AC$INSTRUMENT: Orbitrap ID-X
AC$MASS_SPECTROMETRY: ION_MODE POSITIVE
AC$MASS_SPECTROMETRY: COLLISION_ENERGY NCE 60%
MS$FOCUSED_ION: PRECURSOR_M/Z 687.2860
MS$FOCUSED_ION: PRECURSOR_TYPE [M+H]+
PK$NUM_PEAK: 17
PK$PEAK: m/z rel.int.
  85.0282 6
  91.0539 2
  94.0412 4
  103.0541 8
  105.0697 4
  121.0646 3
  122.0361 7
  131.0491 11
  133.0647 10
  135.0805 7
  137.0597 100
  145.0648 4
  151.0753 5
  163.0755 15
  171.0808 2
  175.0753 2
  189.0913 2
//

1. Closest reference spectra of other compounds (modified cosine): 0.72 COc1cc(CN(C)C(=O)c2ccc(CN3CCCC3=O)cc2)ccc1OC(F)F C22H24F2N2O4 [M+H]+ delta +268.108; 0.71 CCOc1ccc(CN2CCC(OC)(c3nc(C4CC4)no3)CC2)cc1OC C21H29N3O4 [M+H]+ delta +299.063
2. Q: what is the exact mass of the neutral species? 686.2786
3. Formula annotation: C32H46O16
4. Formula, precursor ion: C32H47O16+
5. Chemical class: Lignans, neolignans and related compounds > Lignan glycosides
6. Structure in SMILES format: COc1cc(CC(COC2OC(CO)C(O)C(O)C2O)C(COC2OC(CO)C(O)C(O)C2O)Cc2ccc(O)c(OC)c2)ccc1O
7. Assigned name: Secoisolariciresinol diglucoside
8. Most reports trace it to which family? Linaceae
